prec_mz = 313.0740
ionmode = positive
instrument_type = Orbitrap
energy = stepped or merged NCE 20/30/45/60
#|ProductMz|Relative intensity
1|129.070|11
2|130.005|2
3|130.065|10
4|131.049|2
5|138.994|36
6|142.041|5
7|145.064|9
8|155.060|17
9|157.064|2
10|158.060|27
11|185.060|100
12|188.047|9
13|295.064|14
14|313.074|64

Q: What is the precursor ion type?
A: [M+H]+
Q: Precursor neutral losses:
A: H2O (water) to 295.064
Q: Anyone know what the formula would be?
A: C17H13ClN2O2
Q: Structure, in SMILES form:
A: COc1cc2ccccc2cc1C(=O)Nc1ccc(Cl)cn1
